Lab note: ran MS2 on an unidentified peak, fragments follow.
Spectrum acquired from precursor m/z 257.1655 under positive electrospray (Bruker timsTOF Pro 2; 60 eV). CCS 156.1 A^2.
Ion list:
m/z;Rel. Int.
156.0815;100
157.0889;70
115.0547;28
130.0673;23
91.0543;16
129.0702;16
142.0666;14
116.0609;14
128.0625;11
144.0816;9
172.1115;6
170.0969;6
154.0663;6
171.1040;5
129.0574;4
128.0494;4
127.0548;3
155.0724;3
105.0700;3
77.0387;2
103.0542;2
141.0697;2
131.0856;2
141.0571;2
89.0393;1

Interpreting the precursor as [M+H]+ gives M = 257.1655 - 1.0073, i.e. 256.1582 Da.
At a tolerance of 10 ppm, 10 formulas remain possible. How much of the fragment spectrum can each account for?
C16H20N2O +2.6 ppm, 90%
C6H18F2N8O +4.1 ppm, 54%
C9H17FN8 +8.6 ppm, 85%
On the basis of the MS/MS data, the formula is C16H20N2O (+2.6 ppm; 8 rings and double bonds).
Explaining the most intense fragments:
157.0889 C11H11N+, loss of C5H10NO
156.0815 C11H10N+, loss of C5H11NO
142.0666 C10H8N+, loss of C6H13NO
130.0673 C9H8N+, loss of C7H13NO; indolylmethyl (quinolinium)
129.0702 C10H9+, loss of C6H12N2O
128.0625 C10H8+, loss of C6H13N2O
115.0547 C9H7+, loss of C7H14N2O
Substructures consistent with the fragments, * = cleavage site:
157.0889 *Cc1cn(C)c2c(C)cccc12
156.0815 *Cc1cn(C)c2c(C)cccc12
142.0666 *c1cn(C)c2c(C)cccc12
Record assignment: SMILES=Cc1cccc2c(CCNC(=O)C3CC3)cn(C)c12; formula=C16H20N2O
